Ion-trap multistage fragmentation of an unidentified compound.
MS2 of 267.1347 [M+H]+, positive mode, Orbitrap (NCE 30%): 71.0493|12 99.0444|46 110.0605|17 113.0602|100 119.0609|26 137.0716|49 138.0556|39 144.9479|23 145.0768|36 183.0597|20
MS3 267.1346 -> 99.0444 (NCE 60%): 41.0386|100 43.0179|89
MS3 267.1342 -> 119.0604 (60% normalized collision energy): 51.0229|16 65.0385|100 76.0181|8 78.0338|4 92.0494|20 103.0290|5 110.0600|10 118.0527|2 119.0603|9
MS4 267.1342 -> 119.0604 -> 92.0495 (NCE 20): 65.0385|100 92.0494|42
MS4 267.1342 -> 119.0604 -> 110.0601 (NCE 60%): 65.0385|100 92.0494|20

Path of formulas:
C13H19N2O4+ -(C8H12N2O2)-> C5H7O2+
C13H19N2O4+ -(C6H12O4)-> C7H7N2+ -(CHN)-> C6H6N+
1. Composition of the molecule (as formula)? C13H18N2O4
2. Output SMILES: COCC(C)(CC(=O)O)NC(=O)c1cccc(C)n1
